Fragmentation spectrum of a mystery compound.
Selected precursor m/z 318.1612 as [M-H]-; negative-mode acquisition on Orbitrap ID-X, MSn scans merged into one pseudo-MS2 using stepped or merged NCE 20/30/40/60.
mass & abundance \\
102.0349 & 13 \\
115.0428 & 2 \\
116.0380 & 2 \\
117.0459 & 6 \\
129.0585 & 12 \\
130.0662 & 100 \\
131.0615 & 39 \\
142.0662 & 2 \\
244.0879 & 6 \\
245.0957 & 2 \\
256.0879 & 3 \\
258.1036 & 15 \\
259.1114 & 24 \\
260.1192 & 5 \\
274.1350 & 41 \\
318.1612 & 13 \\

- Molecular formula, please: C20H21N3O
- Candidate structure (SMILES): Cc1[nH]c2ccccc2c1Cc1nc2ccccc2n1CC(C)O
